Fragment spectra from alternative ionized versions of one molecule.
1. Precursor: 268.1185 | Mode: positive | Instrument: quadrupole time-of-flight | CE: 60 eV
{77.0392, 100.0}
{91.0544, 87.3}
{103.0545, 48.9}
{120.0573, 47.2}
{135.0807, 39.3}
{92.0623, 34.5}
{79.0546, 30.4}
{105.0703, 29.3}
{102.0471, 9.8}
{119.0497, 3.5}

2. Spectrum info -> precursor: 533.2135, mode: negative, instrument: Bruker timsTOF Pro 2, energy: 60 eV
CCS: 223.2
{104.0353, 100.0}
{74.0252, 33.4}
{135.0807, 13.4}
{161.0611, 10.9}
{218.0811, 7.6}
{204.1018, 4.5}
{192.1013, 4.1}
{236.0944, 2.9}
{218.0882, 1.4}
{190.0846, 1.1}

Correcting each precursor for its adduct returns 267.1112 from 268.1185 as [M+H]+, 267.1104 from 533.2135 as [2M-H]-.
Q: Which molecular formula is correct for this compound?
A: C13H17NO5
Q: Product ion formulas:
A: from the [2M-H]- precursor, 218.0811 C12H12NO3-; 161.0611 C10H9O2-; 135.0807 C9H11O-; 104.0353 C3H6NO3-; 74.0252 C2H4NO2-
Q: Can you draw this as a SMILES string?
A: O(C)c1cc(CC(=O)NC(CO)C(=O)O)ccc1C
